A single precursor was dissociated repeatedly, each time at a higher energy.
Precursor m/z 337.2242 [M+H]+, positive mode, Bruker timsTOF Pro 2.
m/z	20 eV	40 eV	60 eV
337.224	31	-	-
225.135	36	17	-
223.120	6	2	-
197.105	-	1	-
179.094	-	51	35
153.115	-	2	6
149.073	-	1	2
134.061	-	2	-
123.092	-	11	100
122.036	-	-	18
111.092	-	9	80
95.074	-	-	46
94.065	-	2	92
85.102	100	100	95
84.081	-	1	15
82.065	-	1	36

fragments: 225.135 C10H17N4O2+; 179.094 C8H11N4O+; 122.036 C5H4N3O+; 95.074 C6H9N+; 94.065 C6H8N+; 85.102 C6H13+; 84.081 C5H10N+; 82.065 C5H8N+
formula: C17H28N4O3
smiles: O=C(N1CCC(c2n[nH]c(C(=O)OCC)n2)CC1)C(C)(C)C(C)C
name: ethyl 3-[1-(2,2,3-trimethylbutanoyl)piperidin-4-yl]-1H-1,2,4-triazole-5-carboxylate
